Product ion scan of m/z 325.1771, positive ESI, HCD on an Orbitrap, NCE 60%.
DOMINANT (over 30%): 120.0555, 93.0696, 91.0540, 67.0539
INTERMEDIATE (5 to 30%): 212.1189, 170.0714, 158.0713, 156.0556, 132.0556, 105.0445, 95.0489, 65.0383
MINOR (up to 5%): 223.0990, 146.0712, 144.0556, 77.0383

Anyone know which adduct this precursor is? [M+H]+
So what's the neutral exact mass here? 324.1699
Precursor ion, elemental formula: C17H21N6O+
Exercise: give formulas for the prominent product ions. 158.0713 C9H8N3+, 156.0556 C9H6N3+, 132.0556 C7H6N3+, 120.0555 C6H6N3+, 93.0696 C7H9+, 91.0540 C7H7+, 67.0539 C5H7+, 65.0383 C5H5+
Label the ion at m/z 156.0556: C9H6N3+
Precursor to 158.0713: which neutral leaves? C8H13N3O
Formula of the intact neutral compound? C17H20N6O
Count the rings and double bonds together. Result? 11
Which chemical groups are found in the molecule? methoxy; aniline nitrogen; nitrile; pyridine; piperidine; pyrrolidine
Which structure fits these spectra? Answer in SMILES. COCc1cn(C2CC3CCC(C2)N3c2ncccc2C#N)nn1
